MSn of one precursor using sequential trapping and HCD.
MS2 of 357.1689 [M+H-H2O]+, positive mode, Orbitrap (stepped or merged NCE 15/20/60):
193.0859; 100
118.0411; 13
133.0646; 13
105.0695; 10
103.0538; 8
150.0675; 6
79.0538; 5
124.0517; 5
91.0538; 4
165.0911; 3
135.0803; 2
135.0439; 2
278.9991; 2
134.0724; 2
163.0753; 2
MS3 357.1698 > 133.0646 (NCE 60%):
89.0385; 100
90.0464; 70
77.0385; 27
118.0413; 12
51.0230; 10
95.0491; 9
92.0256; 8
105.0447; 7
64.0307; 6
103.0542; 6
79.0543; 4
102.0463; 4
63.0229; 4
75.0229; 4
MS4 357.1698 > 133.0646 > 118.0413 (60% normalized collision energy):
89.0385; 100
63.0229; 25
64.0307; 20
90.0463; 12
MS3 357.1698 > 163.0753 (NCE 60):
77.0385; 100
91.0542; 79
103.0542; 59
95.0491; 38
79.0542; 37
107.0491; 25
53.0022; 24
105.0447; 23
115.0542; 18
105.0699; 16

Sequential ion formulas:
C21H25O5+ -(C12H16O4)-> C9H9O+ -(CH3)-> C8H6O+
C21H25O5+ -(C11H14O3)-> C10H11O2+
Formula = C21H26O6
Np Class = Shikimates and Phenylpropanoids / Lignans
Smiles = C=CCc1cc(OC)c(OC(C)C(O)c2ccc(O)c(OC)c2)c(OC)c1
Name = Myrislignan
